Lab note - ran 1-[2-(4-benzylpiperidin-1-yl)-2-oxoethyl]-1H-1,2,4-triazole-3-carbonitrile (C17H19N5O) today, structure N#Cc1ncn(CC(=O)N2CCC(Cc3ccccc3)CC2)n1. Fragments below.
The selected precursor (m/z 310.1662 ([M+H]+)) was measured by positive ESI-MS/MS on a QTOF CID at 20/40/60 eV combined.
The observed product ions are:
TALL | 310.1669 [C17H20N5O+] 216.1386 [C14H18NO+] 188.1441 [C13H18N+] 174.1282 [C12H16N+] 91.0548 [C7H7+]
MEDIUM | 131.0858 [C10H11+] 129.0702 [C10H9+] 117.0703 [C9H9+] 82.0656 [C5H8N+]
SHORT | 145.1023 [C11H13+] 105.0706 [C8H9+] 96.0811 [C6H10N+]
CCS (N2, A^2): 184.5
